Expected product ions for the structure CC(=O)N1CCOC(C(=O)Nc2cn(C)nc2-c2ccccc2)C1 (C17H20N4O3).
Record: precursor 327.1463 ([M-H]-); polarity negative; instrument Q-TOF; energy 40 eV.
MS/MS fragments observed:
**DOMINANT** 157.064 285.135 [C15H17N4O2-]
**INTERMEDIATE** 82.029 [C4H4NO-] 172.089 [C10H10N3-] 184.052 [C10H6N3O-] 214.097 [C12H12N3O-] 230.094 [C12H12N3O2-]
**MINOR** 198.070 212.084 [C12H10N3O-] 226.101 242.092 [C13H12N3O2-] 267.148
Collision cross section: 181.1
